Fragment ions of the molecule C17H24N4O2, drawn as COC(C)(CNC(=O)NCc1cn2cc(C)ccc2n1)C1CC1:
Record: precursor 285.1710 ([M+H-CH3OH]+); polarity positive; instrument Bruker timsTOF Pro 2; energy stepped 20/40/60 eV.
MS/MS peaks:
major (30-100%): 119.0607 [C7H7N2+] 145.0768 [C9H9N2+]
moderate (5-30%): 92.0491 [C6H6N+] 162.1038 [C9H12N3+] 188.0801 285.1732 [C16H21N4O+]
